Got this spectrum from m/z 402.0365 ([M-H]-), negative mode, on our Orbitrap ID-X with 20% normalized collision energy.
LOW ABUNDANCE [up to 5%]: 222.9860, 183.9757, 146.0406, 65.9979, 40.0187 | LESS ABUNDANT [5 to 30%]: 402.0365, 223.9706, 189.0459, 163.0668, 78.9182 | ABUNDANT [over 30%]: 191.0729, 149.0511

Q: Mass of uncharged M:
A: 403.0444
Q: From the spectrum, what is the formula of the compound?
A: C17H15BrFN5O
Q: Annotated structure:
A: Cc1ccc(NC(=O)c2nnn(Cc3ccc(F)cc3)c2N)c(Br)c1
